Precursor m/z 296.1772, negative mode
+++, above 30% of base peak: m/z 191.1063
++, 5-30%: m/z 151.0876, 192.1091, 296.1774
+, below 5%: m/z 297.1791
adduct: [M-H]-
formula: C18H23N3O
precursor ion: C18H22N3O-
fragments: 191.1063 C10H13N3O-, 151.0876 C8H11N2O-
groups: nitrile; benzene ring; pyrazole
smiles: Cc1cccc(Cn2nc(C(C)(C)C)c(CCC#N)c2O)c1
instrument: Bruker timsTOF Pro 2
collision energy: 20 eV
ccs: 179.8
